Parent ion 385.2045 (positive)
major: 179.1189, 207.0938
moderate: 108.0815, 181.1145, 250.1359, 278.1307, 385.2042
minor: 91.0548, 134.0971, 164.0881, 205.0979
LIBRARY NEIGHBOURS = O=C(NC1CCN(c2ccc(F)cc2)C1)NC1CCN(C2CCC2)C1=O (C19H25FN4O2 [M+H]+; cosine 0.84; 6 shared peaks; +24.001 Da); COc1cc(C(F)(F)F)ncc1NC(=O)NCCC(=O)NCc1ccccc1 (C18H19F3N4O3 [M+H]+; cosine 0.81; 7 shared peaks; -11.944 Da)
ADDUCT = [M+H]+
FORMULA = C21H25FN4O2
FRAGMENTS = 278.1307 C14H17FN3O2+; 207.0938 C11H12FN2O+; 181.1145 C10H14FN2+
DIAGNOSTIC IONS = 91.0548 = benzyl/tropylium
GROUPS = amide, aniline nitrogen, urea, benzene ring, pyrrolidine, aryl fluoride
SMILES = CC(NC(=O)NC1CCN(c2ccccc2F)C1)C(=O)NCc1ccccc1
INSTRUMENT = Bruker timsTOF Pro 2
COLLISION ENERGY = 20 eV
